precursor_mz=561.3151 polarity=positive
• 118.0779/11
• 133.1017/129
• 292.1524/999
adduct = [2M+Na]+
formula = C14H23NO4
smiles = O=C(COCC1CC1)N1CCCC(CC(=O)O)CC1
name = 2-{1-[2-(cyclopropylmethoxy)acetyl]azepan-4-yl}acetic acid
instrument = Bruker timsTOF Pro 2
collision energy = 60 eV
ccs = 227.8
